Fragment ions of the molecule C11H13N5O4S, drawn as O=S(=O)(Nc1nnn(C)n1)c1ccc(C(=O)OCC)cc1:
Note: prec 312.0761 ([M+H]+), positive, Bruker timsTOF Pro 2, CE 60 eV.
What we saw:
75.0238 = 1.00 C6H3+
113.0061 = 0.99 C5H5OS+
141.0015 = 0.73 C6H5O2S+
103.0185 = 0.65 C7H3O+
85.0117 = 0.61
97.0113 = 0.53 C5H5S+
168.9967 = 0.50 C7H5O3S+
121.0292 = 0.45 C7H5O2+
99.0555 = 0.40
123.9986 = 0.38
77.0393 = 0.38 C6H5+
104.0247 = 0.38
CCS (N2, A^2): 173.2
